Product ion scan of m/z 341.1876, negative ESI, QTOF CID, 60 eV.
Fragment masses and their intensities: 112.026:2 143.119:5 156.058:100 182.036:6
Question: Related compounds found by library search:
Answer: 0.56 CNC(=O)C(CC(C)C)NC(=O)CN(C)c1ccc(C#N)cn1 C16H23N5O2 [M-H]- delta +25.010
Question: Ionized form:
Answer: [M-H]-
Question: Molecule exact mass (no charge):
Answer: 342.1943
Question: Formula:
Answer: C20H26N2O3
Question: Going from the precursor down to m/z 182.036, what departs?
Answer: C8H19N2O
Question: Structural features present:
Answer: amide; methoxy; benzene ring
Question: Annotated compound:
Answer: 2-[2-(7-methoxynaphthalen-1-yl)acetamido]-2,4-dimethylpentanamide
Question: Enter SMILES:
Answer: COc1ccc2cccc(CC(=O)NC(C)(CC(C)C)C(N)=O)c2c1
